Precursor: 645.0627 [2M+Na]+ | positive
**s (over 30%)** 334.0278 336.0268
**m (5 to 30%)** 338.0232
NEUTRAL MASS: 311.0383
FORMULA: C14H14ClNO3S
PRECURSOR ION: C28H28Cl2N2NaO6S2+
INSTRUMENT: Bruker timsTOF Pro 2
COLLISION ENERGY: 20/40/60 eV combined
CCS: 239.1
